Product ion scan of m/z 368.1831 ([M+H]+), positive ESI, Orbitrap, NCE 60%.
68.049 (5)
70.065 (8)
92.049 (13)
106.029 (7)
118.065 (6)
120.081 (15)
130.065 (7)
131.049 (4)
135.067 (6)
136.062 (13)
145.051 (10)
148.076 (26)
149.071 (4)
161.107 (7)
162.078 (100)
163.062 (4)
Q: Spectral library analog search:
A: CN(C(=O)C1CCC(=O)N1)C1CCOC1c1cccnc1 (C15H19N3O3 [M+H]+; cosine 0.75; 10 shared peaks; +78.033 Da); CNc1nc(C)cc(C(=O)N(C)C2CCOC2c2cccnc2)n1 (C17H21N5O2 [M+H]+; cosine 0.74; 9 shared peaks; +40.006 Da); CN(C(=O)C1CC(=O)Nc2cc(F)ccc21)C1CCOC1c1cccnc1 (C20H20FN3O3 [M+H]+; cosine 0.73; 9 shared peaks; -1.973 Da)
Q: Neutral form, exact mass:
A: 367.1757
Q: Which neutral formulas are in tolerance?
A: C18H21N7O2 (+0.4 ppm), C11H26F4N5O2P (-0.5 ppm), C17H31ClFNO2S (+2.8 ppm), C16H26N5O3P (-4.1 ppm), C15H27F2N3O3S (+4.6 ppm); 28 CHNOPSFCl formulas within 5 ppm
Q: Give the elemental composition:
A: C18H21N7O2
Q: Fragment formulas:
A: 162.078 C7H8N5+; 148.076 C9H10NO+; 136.062 C5H6N5+; 120.081 C8H10N+; 92.049 C6H6N+
Q: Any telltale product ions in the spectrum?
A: 136.062 = protonated adenine
Q: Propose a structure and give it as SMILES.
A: CC(C(=O)N(C)C1CCOC1c1cccnc1)n1cnc2c(N)ncnc21
